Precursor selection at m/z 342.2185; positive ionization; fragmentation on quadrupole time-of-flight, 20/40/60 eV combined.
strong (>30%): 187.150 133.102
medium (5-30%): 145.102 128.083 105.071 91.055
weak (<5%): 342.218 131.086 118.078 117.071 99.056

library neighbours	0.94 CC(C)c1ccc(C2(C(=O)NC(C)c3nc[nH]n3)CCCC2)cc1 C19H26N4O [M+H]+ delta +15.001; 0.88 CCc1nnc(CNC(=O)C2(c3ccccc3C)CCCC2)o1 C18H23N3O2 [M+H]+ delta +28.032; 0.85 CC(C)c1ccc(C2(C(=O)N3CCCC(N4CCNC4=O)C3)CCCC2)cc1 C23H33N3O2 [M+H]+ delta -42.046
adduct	[M+H]+
neutral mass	341.2103
candidate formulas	C20H27N3O2 (+2.6 ppm), C17H31ClF3N (+4.4 ppm), C13H24FN9O (+7.1 ppm), C14H32ClN3O4 (+9.1 ppm), C25H27N (-9.2 ppm); 29 CHNOPSFCl formulas within 10 ppm
formula	C20H27N3O2
fragments	187.150 C14H19+; 145.102 C11H13+; 133.102 C10H13+; 128.083 C5H10N3O+; 105.071 C8H9+; 99.056 C4H7N2O+; 91.055 C7H7+
groups	amide, benzene ring
smiles	CCc1nnc(CNC(=O)C2(c3ccc(C(C)C)cc3)CCCC2)o1
